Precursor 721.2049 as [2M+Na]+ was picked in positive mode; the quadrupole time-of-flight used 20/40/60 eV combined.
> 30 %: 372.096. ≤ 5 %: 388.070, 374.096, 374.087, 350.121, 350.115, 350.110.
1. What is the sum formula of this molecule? C14H18F3N3O2S
